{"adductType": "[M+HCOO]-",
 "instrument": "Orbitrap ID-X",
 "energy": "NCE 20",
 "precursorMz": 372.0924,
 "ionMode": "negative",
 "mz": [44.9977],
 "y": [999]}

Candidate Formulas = C13H12F3N5O2 (-0.3 ppm), C9H18ClN5O6 (-1.1 ppm), C10H19ClFN5O2S (+3.0 ppm); 30 CHNOPSFCl formulas within 5 ppm
Formula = C13H12F3N5O2
Groups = amide, pyridine, trifluoromethyl
Smiles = Cn1cc(C(=O)N2CC(Oc3ccnc(C(F)(F)F)c3)C2)nn1
